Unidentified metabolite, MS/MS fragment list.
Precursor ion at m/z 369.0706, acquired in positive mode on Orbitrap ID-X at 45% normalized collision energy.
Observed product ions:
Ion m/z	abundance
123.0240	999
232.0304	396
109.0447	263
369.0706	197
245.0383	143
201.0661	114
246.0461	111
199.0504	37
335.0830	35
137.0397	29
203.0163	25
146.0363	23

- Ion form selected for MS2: [M+H]+
- MolecularFormula: C19H13FN2O3S
- Tentative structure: n1nc(SCC(=O)c2ccc(F)cc2)ccc1-c1ccc2c(c1)OCO2
